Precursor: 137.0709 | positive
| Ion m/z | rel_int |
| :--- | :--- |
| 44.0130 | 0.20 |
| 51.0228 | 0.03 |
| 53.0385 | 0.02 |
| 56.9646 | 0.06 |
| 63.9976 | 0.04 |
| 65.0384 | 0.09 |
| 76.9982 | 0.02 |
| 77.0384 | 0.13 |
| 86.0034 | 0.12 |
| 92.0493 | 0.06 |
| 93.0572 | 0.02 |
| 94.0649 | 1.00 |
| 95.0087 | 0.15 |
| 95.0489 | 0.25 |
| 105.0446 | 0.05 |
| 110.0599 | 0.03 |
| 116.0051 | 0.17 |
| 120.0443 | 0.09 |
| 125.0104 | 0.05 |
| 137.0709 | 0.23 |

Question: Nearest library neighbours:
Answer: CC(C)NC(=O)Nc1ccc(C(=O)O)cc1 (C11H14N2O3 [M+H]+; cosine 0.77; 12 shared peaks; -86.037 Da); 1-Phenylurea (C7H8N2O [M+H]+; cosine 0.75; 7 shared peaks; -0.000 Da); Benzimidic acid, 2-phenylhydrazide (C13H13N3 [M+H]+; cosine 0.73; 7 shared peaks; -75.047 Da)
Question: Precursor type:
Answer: [M+H]+
Question: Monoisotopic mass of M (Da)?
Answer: 136.0637
Question: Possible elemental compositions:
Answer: C7H8N2O (-0.3 ppm)
Question: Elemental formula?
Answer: C7H8N2O
Question: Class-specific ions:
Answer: 77.0384 = phenyl
Question: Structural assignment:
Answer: NC(=O)c1cccc(N)c1
Question: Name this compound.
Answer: 3-aminobenzamide
Question: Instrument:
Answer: Orbitrap ID-X
Question: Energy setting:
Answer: stepped or merged NCE 20/30/60
